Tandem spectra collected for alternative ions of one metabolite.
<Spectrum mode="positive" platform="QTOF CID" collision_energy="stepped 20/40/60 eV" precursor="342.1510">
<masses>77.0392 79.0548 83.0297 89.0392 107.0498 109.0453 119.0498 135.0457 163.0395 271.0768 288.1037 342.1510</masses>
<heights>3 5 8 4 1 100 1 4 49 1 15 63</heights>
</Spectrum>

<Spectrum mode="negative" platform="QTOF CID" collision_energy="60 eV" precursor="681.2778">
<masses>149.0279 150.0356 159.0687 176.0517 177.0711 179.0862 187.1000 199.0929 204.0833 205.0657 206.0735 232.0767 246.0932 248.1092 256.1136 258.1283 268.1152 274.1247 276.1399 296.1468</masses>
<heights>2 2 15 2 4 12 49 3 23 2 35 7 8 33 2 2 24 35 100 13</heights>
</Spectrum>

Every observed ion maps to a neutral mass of 341.1437 from 342.1510 as [M+H]+; 341.1425 from 681.2778 as [2M-H]-.
State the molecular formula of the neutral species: C20H20FNO3
Write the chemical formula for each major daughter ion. from the [M+H]+ precursor, 288.1037 C16H15FNO3+; 163.0395 C9H7O3+; 109.0453 C7H6F+
2D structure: O=C(O)Cc1cccc(C(=O)N(Cc2ccccc2F)C2CCC2)c1
